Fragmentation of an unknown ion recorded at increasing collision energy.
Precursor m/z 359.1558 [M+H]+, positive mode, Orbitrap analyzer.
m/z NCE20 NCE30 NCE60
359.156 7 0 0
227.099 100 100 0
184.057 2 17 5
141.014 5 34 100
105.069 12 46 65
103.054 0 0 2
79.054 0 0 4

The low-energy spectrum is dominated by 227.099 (C11H13F2N2O+), the high-energy spectrum by 141.014 (C7H3F2O+).
- Annotate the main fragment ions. 227.099 C11H13F2N2O+, 184.057 C9H8F2NO+, 141.014 C7H3F2O+, 105.069 C8H9+
- Formula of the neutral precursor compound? C20H20F2N2O2
- Suggested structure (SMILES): Cc1ccc(CC(=O)N2CCN(C(=O)c3ccc(F)cc3F)CC2)cc1
